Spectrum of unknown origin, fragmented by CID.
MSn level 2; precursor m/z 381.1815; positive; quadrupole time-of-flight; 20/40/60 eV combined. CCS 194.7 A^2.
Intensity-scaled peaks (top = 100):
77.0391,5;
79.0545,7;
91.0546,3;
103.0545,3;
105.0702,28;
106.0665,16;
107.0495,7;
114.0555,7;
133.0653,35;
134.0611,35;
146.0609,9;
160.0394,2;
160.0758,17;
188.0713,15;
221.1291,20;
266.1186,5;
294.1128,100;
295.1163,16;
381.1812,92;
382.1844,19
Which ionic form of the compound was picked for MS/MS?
[M+H]+
Molecular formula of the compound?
C22H24N2O4
Detected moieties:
amide; benzene ring; morpholine
Report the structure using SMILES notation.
Cc1c(NC(=O)C2COc3ccccc3C2)cccc1C(=O)N1CCOCC1
Best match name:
N-[2-methyl-3-(morpholine-4-carbonyl)phenyl]-3,4-dihydro-2H-1-benzopyran-3-carboxamide
